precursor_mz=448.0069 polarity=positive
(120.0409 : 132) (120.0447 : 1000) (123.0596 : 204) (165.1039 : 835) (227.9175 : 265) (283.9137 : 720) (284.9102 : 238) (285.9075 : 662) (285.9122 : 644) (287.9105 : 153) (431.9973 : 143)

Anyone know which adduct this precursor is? [M+H]+
Monoisotopic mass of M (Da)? 446.9985
Elemental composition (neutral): C19H15BrClN3O3
Give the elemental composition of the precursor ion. C19H16BrClN3O3+
Exercise: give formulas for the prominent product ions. 283.9137 C10H4BrClNO2+, 165.1039 C9H13N2O+, 120.0447 C7H6NO+
Which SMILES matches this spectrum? CCNC(=O)c1ccc(NC(=O)c2c[nH]c3c(Cl)cc(Br)cc3c2=O)cc1
Instrument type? Bruker timsTOF Pro 2
CE: 40 eV
CCS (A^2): 204.8
